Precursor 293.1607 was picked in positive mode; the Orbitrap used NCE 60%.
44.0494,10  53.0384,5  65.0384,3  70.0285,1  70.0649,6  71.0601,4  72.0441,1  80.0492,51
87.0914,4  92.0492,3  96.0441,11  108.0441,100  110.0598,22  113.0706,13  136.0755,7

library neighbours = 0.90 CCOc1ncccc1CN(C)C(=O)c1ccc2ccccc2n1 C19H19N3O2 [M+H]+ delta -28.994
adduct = [M+H]+
formula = C14H20N4O3
fragments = 136.0755 C8H10NO+; 113.0706 C5H9N2O+; 110.0598 C6H8NO+; 108.0441 C6H6NO+; 96.0441 C5H6NO+; 80.0492 C5H6N+; 70.0649 C4H8N+; 44.0494 C2H6N+
smiles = O(CC)c1ncccc1CNC(=O)N1CCNC(=O)C1C
